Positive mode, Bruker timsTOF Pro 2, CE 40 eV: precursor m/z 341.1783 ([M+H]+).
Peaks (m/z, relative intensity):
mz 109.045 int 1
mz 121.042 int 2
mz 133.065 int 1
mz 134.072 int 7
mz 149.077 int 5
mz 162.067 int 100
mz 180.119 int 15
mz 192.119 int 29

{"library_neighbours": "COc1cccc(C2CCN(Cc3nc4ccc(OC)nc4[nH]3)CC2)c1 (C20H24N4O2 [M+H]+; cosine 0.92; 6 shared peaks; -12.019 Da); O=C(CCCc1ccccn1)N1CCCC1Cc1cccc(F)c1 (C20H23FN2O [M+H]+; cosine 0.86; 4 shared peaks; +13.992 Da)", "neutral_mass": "340.1699", "formula": "C19H21FN4O", "fragments": "192.119 C12H15FN+, 180.119 C11H15FN+, 162.067 C8H8N3O+, 149.077 C10H10F+", "smiles": "COc1ccc2nc(CN3CCC(c4cccc(F)c4)CC3)[nH]c2n1"}
